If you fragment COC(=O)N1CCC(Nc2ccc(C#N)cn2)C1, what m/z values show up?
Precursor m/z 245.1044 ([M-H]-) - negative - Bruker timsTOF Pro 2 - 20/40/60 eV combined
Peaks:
|m/e|Intensity [%]|
|:-:|:-:|
|245.105|100|
|213.078|76|
|118.041|24|
|156.057|21|
|91.030|5|
|116.025|5|
|158.037|4|
|117.047|3|
